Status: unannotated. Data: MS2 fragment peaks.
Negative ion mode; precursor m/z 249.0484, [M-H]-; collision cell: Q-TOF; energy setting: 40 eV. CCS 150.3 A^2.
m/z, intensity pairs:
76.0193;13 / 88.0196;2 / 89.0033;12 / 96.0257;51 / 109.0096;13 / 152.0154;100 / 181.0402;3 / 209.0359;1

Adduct [M-H]- -> M = 249.0484 + 1.0073 = 250.0557 Da
We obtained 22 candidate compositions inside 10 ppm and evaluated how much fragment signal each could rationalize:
C12H8F2N2O2 +1.2 ppm, 99%
C9H9F3N2O3 -3.4 ppm, 99%
C7H9ClF2N6 +4.6 ppm, 99%
C15H7FN2O +5.7 ppm, 99%
C12H11FN2OS -7.7 ppm, 99%
No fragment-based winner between C12H8F2N2O2 and C9H9F3N2O3; C12H8F2N2O2 is assigned (+1.2 ppm, RDBE 9).
Fragment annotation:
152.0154 C7H3FNO2-, loss of C5H4FN
109.0096 C6H2FO-, loss of C6H5FN2O
96.0257 C5H3FN-, loss of C7H4FNO2
89.0033 C6HO-, loss of C6H6F2N2O
76.0193 C5H2N-, loss of C7H5F2NO2
Product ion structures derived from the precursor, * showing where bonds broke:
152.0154 *C(=O)Nc1cc(O)cc(F)c1
109.0096 *c1cc(O)cc(F)c1
96.0257 *c1ccncc1F
89.0033 *c1cc(*)cc(O)c1
Our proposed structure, O=C(Nc1cc(O)cc(F)c1)c1ccncc1F, matches the formula C12H8F2N2O2.
Remember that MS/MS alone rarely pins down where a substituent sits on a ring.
